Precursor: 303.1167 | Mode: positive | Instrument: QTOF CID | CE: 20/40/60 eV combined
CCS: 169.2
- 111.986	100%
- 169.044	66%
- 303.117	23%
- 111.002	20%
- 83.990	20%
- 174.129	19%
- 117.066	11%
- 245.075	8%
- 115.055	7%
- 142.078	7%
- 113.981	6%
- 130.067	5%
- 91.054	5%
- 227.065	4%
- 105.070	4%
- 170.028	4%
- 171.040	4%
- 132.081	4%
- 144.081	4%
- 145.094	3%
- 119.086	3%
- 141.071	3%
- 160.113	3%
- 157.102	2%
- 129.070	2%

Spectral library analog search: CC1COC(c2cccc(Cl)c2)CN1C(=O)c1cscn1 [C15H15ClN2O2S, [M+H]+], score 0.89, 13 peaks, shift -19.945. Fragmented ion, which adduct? [M+H]+. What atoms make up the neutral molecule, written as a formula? C16H18N2O2S. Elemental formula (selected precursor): C16H19N2O2S+. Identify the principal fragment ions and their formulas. 169.044 C7H9N2OS+, 111.986 C4H2NOS+, 111.002 C4H3N2S+. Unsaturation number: 9. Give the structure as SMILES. Cc1ccccc1C1CN(C(=O)c2cscn2)C(C)CO1.
